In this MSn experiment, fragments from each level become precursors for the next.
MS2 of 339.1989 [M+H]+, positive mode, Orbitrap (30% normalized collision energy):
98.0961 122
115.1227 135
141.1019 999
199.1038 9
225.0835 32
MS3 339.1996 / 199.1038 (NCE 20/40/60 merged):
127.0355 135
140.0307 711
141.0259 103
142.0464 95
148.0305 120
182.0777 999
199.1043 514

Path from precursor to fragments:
C17H25F2N4O+, minus C7H12N2O gives C10H13F2N2+
Q: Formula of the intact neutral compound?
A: C17H24F2N4O
Q: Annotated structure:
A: CN1CCCC1CNC(=O)NC1CCN(c2ccc(F)cc2F)C1
